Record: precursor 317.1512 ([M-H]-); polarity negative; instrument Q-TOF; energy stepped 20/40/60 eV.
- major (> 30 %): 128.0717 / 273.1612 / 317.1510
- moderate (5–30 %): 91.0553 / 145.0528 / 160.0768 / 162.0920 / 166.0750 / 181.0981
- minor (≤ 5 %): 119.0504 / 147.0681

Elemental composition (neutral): C17H22N2O4. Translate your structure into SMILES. Cc1ccc(C(=O)N(C)CC(=O)N2CCCC(C(=O)O)C2)cc1.
